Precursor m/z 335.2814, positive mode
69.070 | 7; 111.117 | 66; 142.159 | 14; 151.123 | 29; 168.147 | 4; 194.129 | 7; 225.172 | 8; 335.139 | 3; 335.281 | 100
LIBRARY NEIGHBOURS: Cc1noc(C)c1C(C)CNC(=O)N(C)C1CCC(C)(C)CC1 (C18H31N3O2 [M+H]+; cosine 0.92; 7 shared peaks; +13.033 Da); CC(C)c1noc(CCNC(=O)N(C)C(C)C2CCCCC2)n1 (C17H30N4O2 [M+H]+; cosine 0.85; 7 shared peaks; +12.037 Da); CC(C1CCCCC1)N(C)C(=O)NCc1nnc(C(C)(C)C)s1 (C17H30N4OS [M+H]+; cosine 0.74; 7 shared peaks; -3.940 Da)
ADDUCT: [M+H]+
FORMULA: C19H34N4O
FRAGMENTS: 225.172 C11H21N4O+, 194.129 C10H16N3O+, 151.123 C9H15N2+, 142.159 C9H20N+, 111.117 C8H15+, 69.070 C5H9+
SMILES: Cc1nn(C)c(C)c1CC(C)NC(=O)N(C)C(C)C1CCCCC1
INSTRUMENT: Bruker timsTOF Pro 2
COLLISION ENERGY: 20 eV
CCS: 184.5
